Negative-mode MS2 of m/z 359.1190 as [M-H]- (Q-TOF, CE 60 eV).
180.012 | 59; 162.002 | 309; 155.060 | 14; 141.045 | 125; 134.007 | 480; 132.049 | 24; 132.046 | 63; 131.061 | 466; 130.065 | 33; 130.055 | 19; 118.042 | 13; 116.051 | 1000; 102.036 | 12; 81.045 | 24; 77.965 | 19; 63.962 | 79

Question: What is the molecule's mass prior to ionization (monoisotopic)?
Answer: 360.1256
Question: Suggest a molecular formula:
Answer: C17H20N4O3S
Question: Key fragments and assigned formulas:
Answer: 162.002 C8H4NOS-; 134.007 C7H4NS-; 131.061 C8H7N2-; 116.051 C8H6N-; 63.962 O2S-
Question: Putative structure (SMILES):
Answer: Cc1ccc(C#N)cc1S(=O)(=O)NC1CCCOC1c1cnn(C)c1
